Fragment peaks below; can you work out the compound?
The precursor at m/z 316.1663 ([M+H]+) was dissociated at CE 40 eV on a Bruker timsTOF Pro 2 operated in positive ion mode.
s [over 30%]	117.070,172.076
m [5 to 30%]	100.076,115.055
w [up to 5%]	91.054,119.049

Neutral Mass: 315.1583
Precursor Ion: C17H22N3O3+
Formula: C17H21N3O3
Groups: amide, methoxy, tertiary amine, benzene ring, pyrrolidine
Smiles: COC1CC(C(N)=O)N(Cc2ncc(-c3ccc(C)cc3)o2)C1
Name: (2S,4S)-4-methoxy-1-{[5-(4-methylphenyl)-1,3-oxazol-2-yl]methyl}pyrrolidine-2-carboxamide
